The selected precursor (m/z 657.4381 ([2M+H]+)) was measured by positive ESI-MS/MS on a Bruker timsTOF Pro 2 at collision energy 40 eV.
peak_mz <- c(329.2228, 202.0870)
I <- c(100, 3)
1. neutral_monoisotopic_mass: 328.2151
2. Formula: C20H28N2O2
3. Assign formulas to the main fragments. 329.2228 C20H29N2O2+
4. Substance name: 1-({4-[(2R,5S)-5-ethyl-2-methylpiperidine-1-carbonyl]phenyl}methyl)pyrrolidin-2-one
5. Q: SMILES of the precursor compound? CCC1CCC(C)N(C(=O)c2ccc(CN3CCCC3=O)cc2)C1
